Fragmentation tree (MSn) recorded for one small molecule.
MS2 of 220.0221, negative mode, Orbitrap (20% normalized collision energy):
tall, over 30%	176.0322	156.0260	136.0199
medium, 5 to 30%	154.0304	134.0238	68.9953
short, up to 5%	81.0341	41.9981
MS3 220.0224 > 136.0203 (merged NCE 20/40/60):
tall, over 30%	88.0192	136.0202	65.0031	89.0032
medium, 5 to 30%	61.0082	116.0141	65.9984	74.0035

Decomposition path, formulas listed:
C8H5F3NO3- -(CH2F2O2)-> C7H3FNO-
Q: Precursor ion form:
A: [M-H]-
Q: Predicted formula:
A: C8H6F3NO3
Q: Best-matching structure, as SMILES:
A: O=C(O)c1cccn(CC(F)(F)F)c1=O
